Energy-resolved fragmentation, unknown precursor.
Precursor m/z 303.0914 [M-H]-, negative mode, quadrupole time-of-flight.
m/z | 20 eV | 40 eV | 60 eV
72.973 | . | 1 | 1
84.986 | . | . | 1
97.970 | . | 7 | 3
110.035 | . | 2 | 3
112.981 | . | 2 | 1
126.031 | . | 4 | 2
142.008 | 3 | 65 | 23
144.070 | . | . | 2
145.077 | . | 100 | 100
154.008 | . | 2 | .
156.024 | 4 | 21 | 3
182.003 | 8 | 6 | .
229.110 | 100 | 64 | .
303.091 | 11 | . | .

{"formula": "C14H16N4O2S", "smiles": "Cc1ccc(NC(=O)CSc2nnc(C)c(O)n2)c(C)c1", "name": "N-(2,4-dimethylphenyl)-2-[(5-hydroxy-6-methyl-1,2,4-triazin-3-yl)sulfanyl]acetamide"}
